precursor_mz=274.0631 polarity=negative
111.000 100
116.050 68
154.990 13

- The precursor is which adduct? [M-H]-
- Formula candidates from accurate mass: C11H12F3N3S (-0.1 ppm), C7H11FN7O2P (+2.9 ppm), C15H14ClNO2 (-3.4 ppm), C6H16ClFN5O2P (-3.8 ppm), C8H10F5N3O2 (+3.8 ppm); 18 CHNOPSFCl formulas within 5 ppm
- Molecular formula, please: C15H14ClNO2
- Unsaturation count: 9
- Give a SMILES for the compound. Cc1ccccc1NC(C(=O)O)c1ccc(Cl)cc1
- Compound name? (4-Chloro-phenyl)-o-tolylamino-acetic acid
- Which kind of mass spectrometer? Orbitrap ID-X
- Which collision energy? 60% (normalized)
